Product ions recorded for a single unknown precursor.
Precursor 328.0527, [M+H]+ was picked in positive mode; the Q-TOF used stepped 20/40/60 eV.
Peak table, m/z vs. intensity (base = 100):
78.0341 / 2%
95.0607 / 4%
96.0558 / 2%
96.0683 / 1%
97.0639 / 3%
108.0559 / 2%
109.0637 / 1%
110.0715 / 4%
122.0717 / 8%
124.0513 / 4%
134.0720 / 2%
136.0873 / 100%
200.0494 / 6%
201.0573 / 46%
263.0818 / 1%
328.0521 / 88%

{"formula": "C13H14ClN3O3S", "smiles": "O=S1(=O)CCc2nnc(COc3ccc(Cl)cc3)n2CC1", "name": "3-[(4-chlorophenoxy)methyl]-5H,6H,8H,9H-7lambda6-[1,2,4]triazolo[4,3-d][1,4]thiazepine-7,7-dione"}
